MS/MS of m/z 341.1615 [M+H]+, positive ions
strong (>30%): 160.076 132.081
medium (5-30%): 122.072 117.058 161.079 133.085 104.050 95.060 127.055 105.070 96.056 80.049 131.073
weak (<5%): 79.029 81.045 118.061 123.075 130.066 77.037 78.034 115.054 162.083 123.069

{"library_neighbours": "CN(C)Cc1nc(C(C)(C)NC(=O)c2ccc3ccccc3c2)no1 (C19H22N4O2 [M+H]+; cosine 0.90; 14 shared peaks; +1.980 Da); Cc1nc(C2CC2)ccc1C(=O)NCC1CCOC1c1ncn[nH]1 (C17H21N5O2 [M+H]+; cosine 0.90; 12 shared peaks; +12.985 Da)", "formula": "C18H20N4O3", "fragments": "160.076 C10H10NO+; 132.081 C9H10N+; 122.072 C6H8N3+", "groups": "ester; amide; benzene ring; pyrimidine", "smiles": "CC(=O)N1CCCc2cc(C(=O)OCCNc3ncccn3)ccc21", "instrument": "Bruker timsTOF Pro 2", "collision_energy": "60 eV", "ccs": "186.1"}
